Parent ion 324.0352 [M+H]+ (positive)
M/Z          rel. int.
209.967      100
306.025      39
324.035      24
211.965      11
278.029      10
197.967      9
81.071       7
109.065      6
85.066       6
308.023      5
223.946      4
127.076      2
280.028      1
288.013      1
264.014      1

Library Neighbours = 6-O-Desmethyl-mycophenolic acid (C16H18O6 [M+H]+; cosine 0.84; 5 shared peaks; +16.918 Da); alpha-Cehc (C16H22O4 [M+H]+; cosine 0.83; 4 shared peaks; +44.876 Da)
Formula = C13H14BrN3O2
Neutral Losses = H2O (water) to 306.025; CH2O2 (formic acid (or H2O + CO)) to 278.029
Rdbe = 8
Smiles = N#Cc1cc(Br)cnc1NCC(CC(=O)O)C1CC1
Instrument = Bruker timsTOF Pro 2
Collision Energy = 20 eV
Ccs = 164.7
